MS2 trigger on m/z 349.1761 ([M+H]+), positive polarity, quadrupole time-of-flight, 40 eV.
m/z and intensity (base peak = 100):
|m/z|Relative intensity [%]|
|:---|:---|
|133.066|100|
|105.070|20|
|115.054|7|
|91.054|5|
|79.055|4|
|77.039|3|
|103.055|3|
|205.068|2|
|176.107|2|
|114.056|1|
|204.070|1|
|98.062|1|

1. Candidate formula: C18H24N2O5
2. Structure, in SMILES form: CC(=O)N(CC(=O)O)CC1CN(C(=O)c2ccccc2CC)CCO1
